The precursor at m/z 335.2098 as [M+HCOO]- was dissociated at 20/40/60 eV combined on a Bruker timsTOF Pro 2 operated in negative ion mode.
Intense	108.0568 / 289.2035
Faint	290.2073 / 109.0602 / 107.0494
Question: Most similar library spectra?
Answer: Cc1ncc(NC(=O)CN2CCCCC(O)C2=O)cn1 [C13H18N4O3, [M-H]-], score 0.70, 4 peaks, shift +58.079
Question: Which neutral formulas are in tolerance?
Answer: C15H31ClN2O (-3.1 ppm), C16H26N4O (+3.2 ppm), C13H30N4OS (-8.4 ppm); 8 CHNOPSFCl formulas within 10 ppm
Question: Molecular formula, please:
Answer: C16H26N4O
Question: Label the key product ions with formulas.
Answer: 289.2035 C16H25N4O-, 108.0568 C5H6N3-
Question: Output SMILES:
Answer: CCC1CCC(C(=O)NCCn2cnnc2C2CC2)CC1
